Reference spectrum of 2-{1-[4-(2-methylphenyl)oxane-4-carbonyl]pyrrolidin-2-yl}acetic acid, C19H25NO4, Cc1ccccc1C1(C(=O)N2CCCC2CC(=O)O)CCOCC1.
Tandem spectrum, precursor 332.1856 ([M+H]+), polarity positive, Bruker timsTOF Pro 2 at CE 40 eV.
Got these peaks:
> 105.070=0.80
> 117.070=0.38
> 119.086=0.57
> 131.086=1.00
> 142.078=0.25
> 145.102=0.54
> 157.101=0.52
> 175.112=0.42
CCS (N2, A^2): 171.3
